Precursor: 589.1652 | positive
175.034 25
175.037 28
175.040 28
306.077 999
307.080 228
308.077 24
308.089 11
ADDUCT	[2M+Na]+
NEUTRAL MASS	283.0878
FORMULA	C13H17NO4S
FRAGMENTS	306.077 C13H17NNaO4S+
SMILES	COc1ccccc1C(=O)NC(CCSC)C(=O)O
INSTRUMENT	Bruker timsTOF Pro 2
COLLISION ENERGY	40 eV
CCS	238.2
